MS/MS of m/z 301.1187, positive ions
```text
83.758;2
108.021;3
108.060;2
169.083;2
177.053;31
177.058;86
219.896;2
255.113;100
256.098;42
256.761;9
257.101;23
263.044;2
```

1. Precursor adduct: [M+H]+
2. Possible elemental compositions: C16H16N2O4 (+1.4 ppm), C13H23ClF2OS (-4.0 ppm), C8H21ClN6O2S (-7.0 ppm), C15H19F2O2P (+7.8 ppm), C9H21N2O7P (+9.3 ppm); 43 CHNOPSFCl formulas within 10 ppm
3. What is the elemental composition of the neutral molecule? C16H16N2O4
4. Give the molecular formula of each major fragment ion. 256.098 C15H14NO3+, 255.113 C15H15N2O2+, 177.053 C10H9O3+
5. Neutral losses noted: CH3NO (formamide (or NH3 + CO)) to 256.098, CH2O2 (formic acid (or H2O + CO)) to 255.113
6. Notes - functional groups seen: carboxylic acid; amide; benzene ring
7. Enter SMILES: Cn1cccc1C(=O)NC(C(=O)O)c1ccc2c(c1)CCO2
8. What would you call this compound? 2-(2,3-dihydro-1-benzofuran-5-yl)-2-[(1-methyl-1H-pyrrol-2-yl)formamido]acetic acid
9. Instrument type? Bruker timsTOF Pro 2
10. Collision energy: 20 eV
11. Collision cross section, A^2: 252.4
